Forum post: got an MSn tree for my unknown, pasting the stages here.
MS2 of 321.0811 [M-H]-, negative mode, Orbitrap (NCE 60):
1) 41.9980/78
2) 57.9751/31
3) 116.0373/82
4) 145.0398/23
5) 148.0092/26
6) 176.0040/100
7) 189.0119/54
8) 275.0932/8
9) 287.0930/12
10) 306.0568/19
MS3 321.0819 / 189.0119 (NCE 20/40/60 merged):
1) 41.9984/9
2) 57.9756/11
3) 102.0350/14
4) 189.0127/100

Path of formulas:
C17H13N4OS-, minus C8H8N2 gives C9H5N2OS-
1. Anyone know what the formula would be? C17H14N4OS
2. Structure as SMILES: Cn1c(CSc2nc(=O)c3ccccc3[nH]2)nc2ccccc21
